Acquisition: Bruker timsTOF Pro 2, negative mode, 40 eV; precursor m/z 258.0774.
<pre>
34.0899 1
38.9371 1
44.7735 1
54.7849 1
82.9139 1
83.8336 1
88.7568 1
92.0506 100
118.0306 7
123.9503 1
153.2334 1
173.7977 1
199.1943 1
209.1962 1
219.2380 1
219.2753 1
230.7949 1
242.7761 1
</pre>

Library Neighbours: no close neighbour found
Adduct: [M-H]-
Neutral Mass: 259.0845
Candidate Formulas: C14H13NO4 (+0.8 ppm), C12H15F2NOS (+1.7 ppm), C9H14ClN5O2 (+4.1 ppm), C5H12F3N7S (+7.6 ppm); 23 CHNOPSFCl formulas within 10 ppm
Formula: C14H13NO4
Rdbe: 9
Smiles: Cc1cc(C)c(C(=O)Nc2cccc(C(=O)O)c2)o1
Name: 3-(3,5-dimethylfuran-2-amido)benzoic acid
